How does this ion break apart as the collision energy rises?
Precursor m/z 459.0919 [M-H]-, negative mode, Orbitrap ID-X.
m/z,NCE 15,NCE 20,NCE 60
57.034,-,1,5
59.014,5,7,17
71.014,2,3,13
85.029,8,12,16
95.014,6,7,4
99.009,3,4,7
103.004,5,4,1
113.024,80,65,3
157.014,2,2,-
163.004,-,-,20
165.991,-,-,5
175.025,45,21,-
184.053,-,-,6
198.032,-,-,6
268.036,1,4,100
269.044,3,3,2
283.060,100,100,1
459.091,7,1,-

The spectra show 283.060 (C16H11O5-) as the strongest signal at low energy, with 268.036 (C15H8O5-) taking its place at high energy.
1. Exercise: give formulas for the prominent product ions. 283.060 C16H11O5-; 268.036 C15H8O5-; 175.025 C6H7O6-; 113.024 C5H5O3-; 85.029 C4H5O2-; 71.014 C3H3O2-; 59.014 C2H3O2-
2. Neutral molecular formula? C22H20O11
3. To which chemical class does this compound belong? Phenylpropanoids and polyketides > Flavonoids > Flavonoid glycosides
4. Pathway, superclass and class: Shikimates and Phenylpropanoids > Flavonoids > Flavones
5. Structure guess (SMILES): c1c(OC2OC(C(=O)O)C(O)C(O)C2O)c(OC)c2oc(-c3ccccc3)cc(=O)c2c1O
6. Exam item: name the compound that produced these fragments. Wogonoside
